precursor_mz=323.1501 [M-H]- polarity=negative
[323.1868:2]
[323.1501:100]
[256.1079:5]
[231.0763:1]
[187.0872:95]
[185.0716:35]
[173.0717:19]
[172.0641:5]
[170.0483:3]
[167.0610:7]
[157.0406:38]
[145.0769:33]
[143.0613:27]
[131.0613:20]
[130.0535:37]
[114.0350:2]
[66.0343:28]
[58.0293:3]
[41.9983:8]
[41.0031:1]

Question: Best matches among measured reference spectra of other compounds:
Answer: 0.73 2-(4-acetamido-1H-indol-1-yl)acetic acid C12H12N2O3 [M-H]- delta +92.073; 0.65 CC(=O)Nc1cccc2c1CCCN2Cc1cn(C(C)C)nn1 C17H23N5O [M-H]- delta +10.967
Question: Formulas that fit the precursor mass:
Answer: C11H25FN6S2 (+2.3 ppm), C18H28OS2 (-2.4 ppm), C18H20N4O2 (-3.9 ppm); 19 CHNOPSFCl formulas within 5 ppm
Question: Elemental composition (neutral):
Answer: C18H20N4O2
Question: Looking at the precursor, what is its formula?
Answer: C18H19N4O2-
Question: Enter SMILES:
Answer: c1ccc(NC(C)=O)c2ccn(CC(=O)NCCn3cccc3)c12
Question: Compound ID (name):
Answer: 2-[4-(acetylamino)-1H-indol-1-yl]-N-[2-(1H-pyrrol-1-yl)ethyl]acetamide
Question: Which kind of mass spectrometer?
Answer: Orbitrap ID-X, MSn scans merged into one pseudo-MS2
Question: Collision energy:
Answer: merged NCE 20/30/40/60
